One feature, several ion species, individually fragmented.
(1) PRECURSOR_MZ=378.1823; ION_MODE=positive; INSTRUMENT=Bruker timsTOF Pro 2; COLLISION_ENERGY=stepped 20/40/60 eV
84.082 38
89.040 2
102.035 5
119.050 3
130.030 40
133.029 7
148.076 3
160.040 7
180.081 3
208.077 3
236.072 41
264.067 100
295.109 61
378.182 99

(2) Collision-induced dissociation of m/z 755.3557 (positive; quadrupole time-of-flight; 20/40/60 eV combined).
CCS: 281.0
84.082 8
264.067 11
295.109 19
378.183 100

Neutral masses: 377.1750 from 378.1823 as [M+H]+; 377.1742 from 755.3557 as [2M+H]+.
FORMULA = C22H23N3O3
FRAGMENTS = from the [M+H]+ precursor, 295.109 C17H15N2O3+, 264.067 C16H10NO3+, 236.072 C15H10NO2+, 130.030 C8H4NO+, 84.082 C5H10N+
SMILES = CN(C(=O)c1cccc(CN2C(=O)c3ccccc3C2=O)c1)C1CCNCC1
